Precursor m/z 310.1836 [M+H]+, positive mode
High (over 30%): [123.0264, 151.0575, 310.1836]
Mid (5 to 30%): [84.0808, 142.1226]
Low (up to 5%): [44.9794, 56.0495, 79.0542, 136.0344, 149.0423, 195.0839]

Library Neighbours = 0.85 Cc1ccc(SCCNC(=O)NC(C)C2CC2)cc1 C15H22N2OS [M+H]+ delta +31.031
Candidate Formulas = C17H27NO2S (+0.2 ppm), C15H21F2N5 (-0.6 ppm), C10H27N7S2 (-2.0 ppm), C14H28FNO3S (-3.5 ppm); 8 CHNOPSFCl formulas within 5 ppm
Formula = C17H27NO2S
Precursor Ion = C17H28NO2S+
Fragments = 151.0575 C9H11S+; 142.1226 C8H16NO+; 123.0264 C7H7S+
Smiles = Cc1ccc(SCCOCCN2CC(C)OC(C)C2)cc1
Instrument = Orbitrap ID-X
Collision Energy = merged NCE 15/20/30/60
